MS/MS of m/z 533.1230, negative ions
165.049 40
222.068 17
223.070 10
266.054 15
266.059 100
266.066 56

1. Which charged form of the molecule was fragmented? [2M-H]-
2. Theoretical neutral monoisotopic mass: 267.0662
3. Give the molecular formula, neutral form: C13H14ClNO3
4. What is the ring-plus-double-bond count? 7
5. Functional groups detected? carboxylic acid; lactam; benzene ring; aryl chloride
6. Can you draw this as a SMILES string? CN1C(=O)CCC(C(=O)O)C1c1cccc(Cl)c1
7. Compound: 2-(3-chlorophenyl)-1-methyl-6-oxopiperidine-3-carboxylic acid
8. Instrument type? Bruker timsTOF Pro 2
9. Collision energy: 20/40/60 eV combined
10. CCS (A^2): 224.5
